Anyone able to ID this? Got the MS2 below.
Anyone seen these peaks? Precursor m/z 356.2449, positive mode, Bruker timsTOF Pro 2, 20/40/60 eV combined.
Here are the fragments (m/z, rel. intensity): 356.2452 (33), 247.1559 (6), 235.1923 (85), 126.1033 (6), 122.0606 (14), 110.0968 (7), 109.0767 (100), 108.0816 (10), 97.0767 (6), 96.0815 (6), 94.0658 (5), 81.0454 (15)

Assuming [M+H]+, subtracting the adduct gives 356.2449 - 1.0073 = 355.2376 Da for the neutral.
Mass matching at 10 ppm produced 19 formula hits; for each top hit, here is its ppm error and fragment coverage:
C20H29N5O +1.2 ppm, 100%
C17H30FN5O2 -2.1 ppm, 98%
C18H34N3O2P -3.5 ppm, 100%
C19H34ClN3O -4.0 ppm, 98%
Coverage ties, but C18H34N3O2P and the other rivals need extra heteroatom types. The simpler C20H29N5O is right (+1.2 ppm; RDBE 9).
How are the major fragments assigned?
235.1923 C13H23N4+, loss of C7H7NO
122.0606 C7H8NO+, loss of C13H22N4
109.0767 C6H9N2+, loss of C14H21N3O
108.0816 C7H10N+, loss of C13H20N4O
81.0454 C4H5N2+, loss of C16H25N3O
Which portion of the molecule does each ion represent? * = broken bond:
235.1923 *N(Cc1nccn1CC)C1CC12CCNCC2
122.0606 *Cc1nc(C)ccc1O
109.0767 *Cc1nccn1CC
108.0816 *C1CC12CCNCC2
Taken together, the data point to 2-[({6-azaspiro[2.5]octan-1-yl}[(1-ethyl-1H-imidazol-2-yl)methyl]amino)methyl]-6-methylpyridin-3-ol (C20H29N5O; CCn1ccnc1CN(Cc1nc(C)ccc1O)C1CC12CCNCC2).
